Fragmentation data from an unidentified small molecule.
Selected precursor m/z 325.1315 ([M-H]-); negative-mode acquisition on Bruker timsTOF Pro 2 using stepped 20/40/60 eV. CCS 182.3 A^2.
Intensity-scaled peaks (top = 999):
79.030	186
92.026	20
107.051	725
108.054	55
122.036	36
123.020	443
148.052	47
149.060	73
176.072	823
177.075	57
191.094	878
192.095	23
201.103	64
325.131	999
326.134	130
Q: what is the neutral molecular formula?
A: C17H18N4O3
Q: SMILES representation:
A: Cc1ccc(C(=O)N2CCN(C(=O)c3cnccn3)CC2)c(O)c1
